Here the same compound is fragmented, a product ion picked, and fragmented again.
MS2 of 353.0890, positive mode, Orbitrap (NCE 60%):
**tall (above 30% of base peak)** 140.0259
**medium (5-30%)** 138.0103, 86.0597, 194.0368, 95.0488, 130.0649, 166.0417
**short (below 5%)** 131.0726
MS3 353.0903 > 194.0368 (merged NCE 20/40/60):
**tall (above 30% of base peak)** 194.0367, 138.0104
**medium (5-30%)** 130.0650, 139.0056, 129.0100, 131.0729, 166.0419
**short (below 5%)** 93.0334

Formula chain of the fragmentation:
C16H18ClN2O5+ -(C6H9NO4)-> C10H9ClNO+
adduct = [M+H]+
formula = C16H17ClN2O5
smiles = O=C(NC1(C(=O)O)CCOC1)C1CC(=O)N(c2ccccc2Cl)C1
